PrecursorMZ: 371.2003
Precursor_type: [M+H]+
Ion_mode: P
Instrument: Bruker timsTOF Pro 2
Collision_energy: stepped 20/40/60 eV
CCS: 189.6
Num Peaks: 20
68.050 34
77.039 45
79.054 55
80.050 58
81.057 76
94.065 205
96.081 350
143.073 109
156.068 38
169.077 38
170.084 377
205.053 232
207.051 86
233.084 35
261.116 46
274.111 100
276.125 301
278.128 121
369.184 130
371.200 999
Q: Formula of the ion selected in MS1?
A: C21H28ClN4+
Q: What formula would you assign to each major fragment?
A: 276.125 C15H19ClN3+; 170.084 C11H10N2+; 96.081 C6H10N+
Q: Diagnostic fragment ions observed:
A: 77.039 = phenyl
Q: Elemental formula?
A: C21H27ClN4
Q: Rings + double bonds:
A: 10
Q: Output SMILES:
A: CC1(C)Cc2c(cnn2-c2ccccc2Cl)CN(CC23CNCC2C3)C1
